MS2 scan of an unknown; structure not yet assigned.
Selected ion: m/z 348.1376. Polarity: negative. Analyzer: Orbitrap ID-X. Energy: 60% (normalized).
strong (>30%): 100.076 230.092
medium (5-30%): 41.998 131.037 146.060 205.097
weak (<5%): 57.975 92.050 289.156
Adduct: [M-H]-
Formula: C17H23N3O3S
Smiles: CC(C)(C)C(=O)NC(=S)Nc1ccc(C(=O)N2CCOCC2)cc1
Name: 2,2-dimethyl-N-{[4-(morpholin-4-ylcarbonyl)phenyl]carbamothioyl}propanamide
